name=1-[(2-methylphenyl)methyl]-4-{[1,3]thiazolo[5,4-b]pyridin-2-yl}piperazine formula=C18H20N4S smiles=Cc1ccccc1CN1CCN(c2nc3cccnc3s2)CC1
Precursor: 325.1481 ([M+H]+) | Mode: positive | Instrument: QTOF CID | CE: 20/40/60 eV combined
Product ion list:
{105.0704, 1000}[C8H9+] {325.1484, 292}[C18H21N4S+] {77.0392, 101}[C6H5+] {79.0548, 85}[C6H7+] {103.0547, 74}[C8H7+] {219.0703, 38}[C10H11N4S+]
